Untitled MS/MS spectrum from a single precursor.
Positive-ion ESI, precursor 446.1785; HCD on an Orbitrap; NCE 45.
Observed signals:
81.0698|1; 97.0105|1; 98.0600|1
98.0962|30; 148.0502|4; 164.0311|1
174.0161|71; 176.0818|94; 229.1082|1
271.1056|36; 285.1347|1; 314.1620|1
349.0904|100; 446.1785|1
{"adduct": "[M+H]+", "neutral_mass": "445.1726", "precursor_ion": "C22H23F3N5O2+", "fragments": "271.1056 C13H14F3N2O+, 176.0818 C9H10N3O+, 174.0161 C7H3F3NO+, 148.0502 C7H6N3O+, 98.0962 C6H12N+", "formula": "C22H22F3N5O2", "rdbe": "13", "groups": "amide, pyridine, piperidine, imidazole, trifluoromethyl", "smiles": "O=C(c1ccc(C(F)(F)F)nc1)N1CCC(COc2ccc3nc(C4CC4)cn3n2)CC1"}
